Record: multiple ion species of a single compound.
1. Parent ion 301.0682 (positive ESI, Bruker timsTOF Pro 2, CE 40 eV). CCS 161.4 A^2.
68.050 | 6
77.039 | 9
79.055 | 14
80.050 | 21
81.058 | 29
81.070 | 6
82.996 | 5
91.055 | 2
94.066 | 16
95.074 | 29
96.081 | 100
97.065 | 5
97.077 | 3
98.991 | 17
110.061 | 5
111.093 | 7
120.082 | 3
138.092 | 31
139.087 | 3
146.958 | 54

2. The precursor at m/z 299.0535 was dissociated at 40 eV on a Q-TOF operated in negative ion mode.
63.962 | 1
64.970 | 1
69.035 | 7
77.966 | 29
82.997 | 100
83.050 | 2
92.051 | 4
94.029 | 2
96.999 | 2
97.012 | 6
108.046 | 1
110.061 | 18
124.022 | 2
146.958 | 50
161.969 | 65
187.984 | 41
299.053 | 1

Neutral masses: 300.0609 from 301.0682 as [M+H]+; 300.0608 from 299.0535 as [M-H]-.
Question: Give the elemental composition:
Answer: C12H16N2O3S2
Question: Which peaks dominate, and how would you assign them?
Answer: from the [M+H]+ precursor, 146.958 C4H3O2S2+, 138.092 C8H12NO+, 96.081 C6H10N+, 95.074 C6H9N+, 81.058 C5H7N+
Question: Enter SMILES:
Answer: Cc1noc(C)c1CC(C)NS(=O)(=O)c1cccs1
Question: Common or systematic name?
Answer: N-[1-(3,5-dimethyl-1,2-oxazol-4-yl)propan-2-yl]thiophene-2-sulfonamide
